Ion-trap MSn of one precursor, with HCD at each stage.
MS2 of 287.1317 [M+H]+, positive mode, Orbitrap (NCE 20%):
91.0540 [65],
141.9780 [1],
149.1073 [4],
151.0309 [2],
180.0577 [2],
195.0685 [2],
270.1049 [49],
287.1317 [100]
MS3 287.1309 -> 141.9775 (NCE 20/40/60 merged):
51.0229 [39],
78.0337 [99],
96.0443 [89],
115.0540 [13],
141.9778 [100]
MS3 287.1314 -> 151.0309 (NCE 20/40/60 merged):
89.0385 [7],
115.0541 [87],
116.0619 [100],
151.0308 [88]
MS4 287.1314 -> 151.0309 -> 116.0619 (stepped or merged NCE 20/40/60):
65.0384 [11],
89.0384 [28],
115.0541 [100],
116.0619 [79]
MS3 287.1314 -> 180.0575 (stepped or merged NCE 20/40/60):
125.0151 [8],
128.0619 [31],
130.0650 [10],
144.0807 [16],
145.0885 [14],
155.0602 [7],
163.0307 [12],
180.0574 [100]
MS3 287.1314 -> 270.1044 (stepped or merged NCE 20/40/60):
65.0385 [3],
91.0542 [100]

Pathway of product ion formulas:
C17H20ClN2+ -(C8H12N2)-> C9H8Cl+ -(Cl)-> C9H8+
C17H20ClN2+ -(C7H9N)-> C10H11ClN+
C17H20ClN2+ -(H3N)-> C17H17ClN+
Formula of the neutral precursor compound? C17H19ClN2
What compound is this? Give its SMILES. NC1CN(Cc2ccccc2)CC1c1ccc(Cl)cc1
